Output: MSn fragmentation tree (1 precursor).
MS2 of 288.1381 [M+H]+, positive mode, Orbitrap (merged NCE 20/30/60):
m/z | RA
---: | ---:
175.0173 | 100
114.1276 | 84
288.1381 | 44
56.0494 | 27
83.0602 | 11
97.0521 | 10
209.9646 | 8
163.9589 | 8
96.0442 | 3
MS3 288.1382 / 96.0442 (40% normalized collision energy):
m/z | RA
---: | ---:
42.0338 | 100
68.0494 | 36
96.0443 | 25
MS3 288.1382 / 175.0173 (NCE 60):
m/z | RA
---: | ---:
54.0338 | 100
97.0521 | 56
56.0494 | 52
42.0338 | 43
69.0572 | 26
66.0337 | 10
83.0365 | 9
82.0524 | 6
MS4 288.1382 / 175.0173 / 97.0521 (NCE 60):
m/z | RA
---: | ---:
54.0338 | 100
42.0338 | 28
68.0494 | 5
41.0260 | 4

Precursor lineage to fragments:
C12H22N3O3S+, minus C7H16N2O2S gives C5H6NO+
C12H22N3O3S+, minus C7H15N gives C5H7N2O3S+, minus NO2S gives C5H7NO+
{"formula": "C12H21N3O3S", "smiles": "CCC1CCN(S(=O)(=O)NCc2ocnc2C)CC1"}
